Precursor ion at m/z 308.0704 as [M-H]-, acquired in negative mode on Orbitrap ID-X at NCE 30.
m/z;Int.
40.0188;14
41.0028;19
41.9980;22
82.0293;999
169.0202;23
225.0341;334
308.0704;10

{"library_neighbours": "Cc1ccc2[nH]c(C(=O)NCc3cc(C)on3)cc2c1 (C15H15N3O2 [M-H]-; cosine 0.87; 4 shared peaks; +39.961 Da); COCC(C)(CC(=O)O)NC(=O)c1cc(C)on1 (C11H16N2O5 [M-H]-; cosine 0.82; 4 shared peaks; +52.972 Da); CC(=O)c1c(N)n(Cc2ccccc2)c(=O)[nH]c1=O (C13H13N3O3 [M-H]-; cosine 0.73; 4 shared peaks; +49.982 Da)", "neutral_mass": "309.0783", "formula": "C13H15N3O4S", "groups": "amide; sulfonamide; benzene ring", "smiles": "Cc1cc(C(=O)NCCc2ccc(S(N)(=O)=O)cc2)no1"}
